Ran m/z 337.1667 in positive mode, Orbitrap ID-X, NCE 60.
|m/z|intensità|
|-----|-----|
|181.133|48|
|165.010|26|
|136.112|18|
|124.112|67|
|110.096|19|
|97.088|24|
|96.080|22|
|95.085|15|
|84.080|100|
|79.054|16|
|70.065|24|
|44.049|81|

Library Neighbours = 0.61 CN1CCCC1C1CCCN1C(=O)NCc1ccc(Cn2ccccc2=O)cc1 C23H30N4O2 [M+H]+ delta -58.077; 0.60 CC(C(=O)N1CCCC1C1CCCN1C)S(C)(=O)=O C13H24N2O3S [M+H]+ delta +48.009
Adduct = [M+H]+
Neutral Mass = 336.1605
Formula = C18H25ClN2O2
Precursor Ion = C18H26ClN2O2+
Diagnostic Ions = 70.065 = pyrrolinium (proline/pyrrolidine immonium)
Smiles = CN1CCCC1C1CCCN1C(=O)CC(O)c1ccc(Cl)cc1
